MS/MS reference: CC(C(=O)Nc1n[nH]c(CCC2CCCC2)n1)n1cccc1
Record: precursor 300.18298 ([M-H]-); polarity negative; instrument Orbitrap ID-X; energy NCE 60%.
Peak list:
66.03437 9 C4H4N-
96.04355 5 C3H4N4-
179.12953 100 C9H15N4-
205.10866 13 C10H13N4O-
